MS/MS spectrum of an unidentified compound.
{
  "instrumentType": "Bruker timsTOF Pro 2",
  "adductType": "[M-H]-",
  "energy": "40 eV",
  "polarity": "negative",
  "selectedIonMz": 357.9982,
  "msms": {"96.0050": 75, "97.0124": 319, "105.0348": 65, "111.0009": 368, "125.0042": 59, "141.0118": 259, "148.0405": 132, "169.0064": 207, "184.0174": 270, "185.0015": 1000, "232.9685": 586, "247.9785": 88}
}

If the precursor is [M-H]-, then M = 357.9982 + 1.0073 = 359.0055 Da.
133 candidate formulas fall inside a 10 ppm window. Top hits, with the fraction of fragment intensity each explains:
C10H11ClFNO10 -0.2 ppm, 100%
C14H14ClNO4S2 +0.6 ppm, 100%
C9H11F2N3O6S2 -0.7 ppm, 100%
C11H9N3O9S -1.3 ppm, 100%
C13H10ClNO9 +3.0 ppm, 100%
Candidates C14H14ClNO4S2 and C11H9N3O9S share identical fragment coverage; final call C14H14ClNO4S2 (+0.6 ppm, RDBE 8).
Explaining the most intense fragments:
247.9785 C8H7ClNO4S-, loss of C6H6S
232.9685 C8H6ClO4S-, loss of C6H7NS
169.0064 C8H6ClO2-, loss of C6H7NO2S2
141.0118 C7H6ClO-, loss of C7H7NO3S2
111.0009 C6H4Cl-, loss of C8H9NO4S2
97.0124 C5H5S-, loss of C9H8ClNO4S
96.0050 C5H4S-, loss of C9H9ClNO4S
Structural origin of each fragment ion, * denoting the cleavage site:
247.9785 *NS(=O)(=O)c1ccc(C(=O)OC)c(Cl)c1
232.9685 *S(=O)(=O)c1ccc(C(=O)OC)c(Cl)c1
169.0064 *c1ccc(C(=O)OC)c(Cl)c1
141.0118 *C(=O)c1ccc(*)cc1Cl
The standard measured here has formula C14H14ClNO4S2 and structure COC(=O)c1ccc(S(=O)(=O)NCCc2cccs2)cc1Cl.
